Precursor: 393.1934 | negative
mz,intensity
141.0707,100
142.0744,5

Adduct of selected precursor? [M+HCOO]-. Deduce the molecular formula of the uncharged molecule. C21H24N4O. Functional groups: amide, benzene ring. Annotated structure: C(=O)(Cc1cccc2ccccc12)NC(c1nnc2n1CCC2)C(C)C. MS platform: Bruker timsTOF Pro 2. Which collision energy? 40 eV. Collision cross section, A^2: 194.6.
